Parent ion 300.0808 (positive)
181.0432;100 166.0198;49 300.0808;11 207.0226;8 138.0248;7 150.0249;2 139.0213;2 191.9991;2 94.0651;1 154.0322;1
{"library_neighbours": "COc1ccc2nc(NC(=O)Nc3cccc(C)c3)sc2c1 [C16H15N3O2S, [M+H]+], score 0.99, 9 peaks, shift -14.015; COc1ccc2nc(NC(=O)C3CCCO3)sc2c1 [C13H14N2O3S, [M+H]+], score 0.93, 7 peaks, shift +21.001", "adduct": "[M+H]+", "neutral_mass": "299.0728", "formula": "C15H13N3O2S", "precursor_ion": "C15H14N3O2S+", "fragments": "207.0226 C9H7N2O2S+; 181.0432 C8H9N2OS+; 166.0198 C7H6N2OS+", "smiles": "COc1ccc2nc(NC(=O)Nc3ccccc3)sc2c1", "name": "Frentizole", "instrument": "Orbitrap ID-X", "collision_energy": "merged NCE 20/30/60"}
